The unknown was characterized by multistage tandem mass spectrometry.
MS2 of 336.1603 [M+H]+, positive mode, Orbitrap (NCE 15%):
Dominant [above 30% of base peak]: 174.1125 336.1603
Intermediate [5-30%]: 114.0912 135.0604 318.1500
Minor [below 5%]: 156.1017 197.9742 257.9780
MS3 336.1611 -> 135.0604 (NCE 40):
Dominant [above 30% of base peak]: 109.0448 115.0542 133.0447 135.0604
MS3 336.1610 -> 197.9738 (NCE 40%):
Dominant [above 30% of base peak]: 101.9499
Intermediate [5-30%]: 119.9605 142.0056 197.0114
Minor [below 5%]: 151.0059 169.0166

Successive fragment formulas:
C18H23FNO4+ -(C9H15NO4)-> C9H8F+
1. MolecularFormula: C18H22FNO4
2. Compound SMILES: C(CN(CC1CCCO1)C(=O)C1CCc2cc(F)ccc21)C(=O)O
